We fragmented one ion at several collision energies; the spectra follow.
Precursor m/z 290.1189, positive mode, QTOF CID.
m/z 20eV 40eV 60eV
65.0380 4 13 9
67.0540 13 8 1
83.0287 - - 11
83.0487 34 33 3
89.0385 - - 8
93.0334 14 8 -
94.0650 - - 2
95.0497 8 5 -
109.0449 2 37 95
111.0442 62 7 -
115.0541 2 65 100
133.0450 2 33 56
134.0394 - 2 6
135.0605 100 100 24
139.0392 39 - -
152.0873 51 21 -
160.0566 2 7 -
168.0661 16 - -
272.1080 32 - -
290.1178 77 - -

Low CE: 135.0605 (C9H8F+) most intense. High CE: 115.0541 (C9H7+) most intense.
Question: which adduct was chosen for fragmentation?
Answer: [M+H]+
Question: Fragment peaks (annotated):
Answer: 272.1080 C16H15FNO2+; 168.0661 C8H10NO3+; 152.0873 C9H11FN+; 139.0392 C7H7O3+; 135.0605 C9H8F+; 133.0450 C9H6F+; 115.0541 C9H7+; 111.0442 C6H7O2+
Question: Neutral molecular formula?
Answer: C16H16FNO3
Question: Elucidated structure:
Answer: c1ccc(F)cc1C1CC1NC(=O)C12CC(C(=O)O)(C1)C2
